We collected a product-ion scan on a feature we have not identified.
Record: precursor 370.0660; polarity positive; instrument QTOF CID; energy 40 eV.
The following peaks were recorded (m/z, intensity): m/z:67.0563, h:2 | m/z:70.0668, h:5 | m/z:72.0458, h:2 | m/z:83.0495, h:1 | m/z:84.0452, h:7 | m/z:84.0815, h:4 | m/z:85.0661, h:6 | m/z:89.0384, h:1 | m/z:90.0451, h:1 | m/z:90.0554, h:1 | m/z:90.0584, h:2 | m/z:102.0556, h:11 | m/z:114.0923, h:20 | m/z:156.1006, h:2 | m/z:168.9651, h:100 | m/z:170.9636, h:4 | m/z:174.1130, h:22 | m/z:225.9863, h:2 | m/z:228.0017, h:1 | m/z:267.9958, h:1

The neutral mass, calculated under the [M+H]+ assumption, is 370.0660 - 1.0073 = 369.0587 Da.
Elemental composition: C16H20BrNO4, +3.1 ppm, RDBE 7.
Observed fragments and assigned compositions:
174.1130 C8H16NO3+, loss of C8H5BrO
168.9651 C7H6Br+, loss of C9H15NO4
114.0923 C6H12NO+, loss of C10H9BrO3
102.0556 C4H8NO2+, loss of C12H13BrO2
84.0452 C4H6NO+, loss of C12H15BrO3
Portions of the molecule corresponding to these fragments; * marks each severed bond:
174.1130 *N(CCC(=O)O)C1CCOCC1
168.9651 *Cc1cccc(Br)c1
114.0923 *CN(*)C1CCOCC1
The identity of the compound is O=C(O)CCN(C(=O)Cc1cccc(Br)c1)C1CCOCC1, formula C16H20BrNO4.
